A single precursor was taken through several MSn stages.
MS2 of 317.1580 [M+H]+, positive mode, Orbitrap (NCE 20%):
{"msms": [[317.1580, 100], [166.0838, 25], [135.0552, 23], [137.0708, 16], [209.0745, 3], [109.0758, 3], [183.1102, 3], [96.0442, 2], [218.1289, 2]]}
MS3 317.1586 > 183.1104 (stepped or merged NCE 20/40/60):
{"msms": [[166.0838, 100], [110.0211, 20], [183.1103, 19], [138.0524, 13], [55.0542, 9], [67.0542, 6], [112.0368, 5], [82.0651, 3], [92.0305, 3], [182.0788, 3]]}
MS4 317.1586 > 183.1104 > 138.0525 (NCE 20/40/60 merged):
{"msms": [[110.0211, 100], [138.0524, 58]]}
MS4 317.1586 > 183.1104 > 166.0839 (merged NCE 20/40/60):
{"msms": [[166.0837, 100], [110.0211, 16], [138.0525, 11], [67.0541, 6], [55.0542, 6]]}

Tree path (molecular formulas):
C14H20F3N4O+ -(C7H6N2O)-> C7H14F3N2+ -(C2H7N)-> C5H7F3N+
C14H20F3N4O+ -(C7H6N2O)-> C7H14F3N2+ -(H3N)-> C7H11F3N+
Formula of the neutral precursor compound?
C14H19F3N4O
Give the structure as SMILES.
Cc1ncc(C(=O)NC2CCCN(CC(F)(F)F)C2)c(C)n1
